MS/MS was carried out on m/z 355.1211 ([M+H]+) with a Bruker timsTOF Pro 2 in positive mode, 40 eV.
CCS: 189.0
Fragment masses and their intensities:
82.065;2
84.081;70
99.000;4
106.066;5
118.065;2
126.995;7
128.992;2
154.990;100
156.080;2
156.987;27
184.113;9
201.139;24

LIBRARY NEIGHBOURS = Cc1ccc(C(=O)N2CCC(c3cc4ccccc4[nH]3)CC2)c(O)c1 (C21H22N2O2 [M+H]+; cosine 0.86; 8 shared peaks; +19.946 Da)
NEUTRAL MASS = 354.1135
CANDIDATE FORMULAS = C20H19ClN2O2 (+0.9 ppm), C18H18N4O2S (-3.5 ppm), C12H17F3N4O5 (-3.6 ppm), C15H21F3O4S (+7.2 ppm); 94 CHNOPSFCl formulas within 10 ppm
FORMULA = C20H19ClN2O2
PRECURSOR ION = C20H20ClN2O2+
SMILES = O=C(c1cc(Cl)ccc1O)N1CCC(c2c[nH]c3ccccc23)CC1
